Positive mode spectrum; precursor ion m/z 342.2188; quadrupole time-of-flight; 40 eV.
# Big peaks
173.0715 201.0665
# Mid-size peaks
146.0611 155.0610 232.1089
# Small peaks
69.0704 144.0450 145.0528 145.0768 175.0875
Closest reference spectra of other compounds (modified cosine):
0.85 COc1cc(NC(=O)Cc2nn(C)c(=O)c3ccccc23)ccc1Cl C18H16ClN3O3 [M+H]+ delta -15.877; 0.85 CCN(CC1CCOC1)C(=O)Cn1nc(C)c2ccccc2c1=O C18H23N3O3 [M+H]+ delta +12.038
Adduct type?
[M+H]+
Computed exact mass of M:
341.2103
Predicted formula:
C20H27N3O2
Please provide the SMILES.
CN(C(=O)Cc1nn(C)c(=O)c2ccccc12)C1CCCCCCC1
